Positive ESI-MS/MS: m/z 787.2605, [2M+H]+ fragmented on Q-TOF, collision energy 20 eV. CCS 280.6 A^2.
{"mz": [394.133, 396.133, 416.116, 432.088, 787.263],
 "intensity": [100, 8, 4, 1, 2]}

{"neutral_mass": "393.1259", "formula": "C20H19N5O2S", "fragments": "394.133 C20H20N5O2S+"}
